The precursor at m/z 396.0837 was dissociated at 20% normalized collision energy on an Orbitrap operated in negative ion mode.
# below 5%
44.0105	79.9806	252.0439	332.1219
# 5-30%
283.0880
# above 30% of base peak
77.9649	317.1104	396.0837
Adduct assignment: [M-H]-
Neutral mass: 397.0908
Possible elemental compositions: C17H17F2N3O4S (+0.5 ppm), C12H25Cl2NO9 (+0.9 ppm), C16H19ClF3NO5 (+1.5 ppm), C13H21Cl2N5O5 (-2.5 ppm); 90 CHNOPSFCl formulas within 5 ppm
Molecular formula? C17H17F2N3O4S
Give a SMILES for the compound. COc1ccc(C(F)(F)C(=O)Nc2ccc3c(c2)N(S(N)(=O)=O)CC3)cc1
